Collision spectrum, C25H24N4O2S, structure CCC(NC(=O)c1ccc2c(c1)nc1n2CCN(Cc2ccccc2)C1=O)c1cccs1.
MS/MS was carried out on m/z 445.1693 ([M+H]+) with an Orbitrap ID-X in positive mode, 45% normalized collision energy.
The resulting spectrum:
91.054 (100) | 97.011 (3) | 125.042 (8) | 214.061 (7) | 304.108 (3) | 321.135 (16) | 361.166 (2) | 445.169 (5)
